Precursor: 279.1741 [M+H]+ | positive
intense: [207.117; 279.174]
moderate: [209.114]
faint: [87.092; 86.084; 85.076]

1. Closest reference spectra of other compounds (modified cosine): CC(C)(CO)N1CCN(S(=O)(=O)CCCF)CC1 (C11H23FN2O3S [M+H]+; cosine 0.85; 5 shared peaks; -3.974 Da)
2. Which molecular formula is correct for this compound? C12H26N2O3S
3. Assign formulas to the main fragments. 207.117 C8H19N2O2S+; 87.092 C4H11N2+; 86.084 C4H10N2+
4. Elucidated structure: C1CN(S(=O)(=O)CCCC)CCN1C(C)(C)CO
5. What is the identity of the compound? 2-[4-(butane-1-sulfonyl)piperazin-1-yl]-2-methylpropan-1-ol
6. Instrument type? Bruker timsTOF Pro 2
7. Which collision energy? 20 eV
8. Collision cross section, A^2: 165.7
